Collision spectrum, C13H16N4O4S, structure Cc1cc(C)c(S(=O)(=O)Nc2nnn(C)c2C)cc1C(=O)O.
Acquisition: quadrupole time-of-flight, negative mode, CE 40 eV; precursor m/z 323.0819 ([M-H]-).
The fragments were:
149.061 (100) [C9H9O2-],
169.033 (30) [C8H9O2S-],
111.067 (11) [C4H7N4-],
213.023 (9) [C9H9O4S-],
105.071 (9) [C8H9-],
148.053 (6),
63.963 (4) [O2S-],
175.029 (4) [C4H7N4O2S-],
104.063 (3) [C8H8-]
Ion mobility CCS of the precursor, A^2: 164.7
